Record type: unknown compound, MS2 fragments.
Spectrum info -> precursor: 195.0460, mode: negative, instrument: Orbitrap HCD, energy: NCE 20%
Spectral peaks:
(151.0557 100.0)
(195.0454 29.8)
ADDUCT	[M-H]-
NEUTRAL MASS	196.0536
FORMULA	C10H9FO3
RDBE	6
GROUPS	carboxylic acid, benzene ring, aryl fluoride
SMILES	OC(=O)C1CCc2cc(F)ccc2O1
